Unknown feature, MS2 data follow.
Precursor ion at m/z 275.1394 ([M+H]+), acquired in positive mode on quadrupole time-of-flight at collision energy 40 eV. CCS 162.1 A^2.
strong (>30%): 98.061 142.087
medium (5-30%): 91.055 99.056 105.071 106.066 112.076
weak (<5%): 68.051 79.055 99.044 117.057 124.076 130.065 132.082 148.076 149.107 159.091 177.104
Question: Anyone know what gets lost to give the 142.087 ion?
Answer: C8H7NO
Question: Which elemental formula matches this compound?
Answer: C15H18N2O3
Question: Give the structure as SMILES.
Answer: O=C1NCCN(C(=O)C2CCOC2)C1c1ccccc1
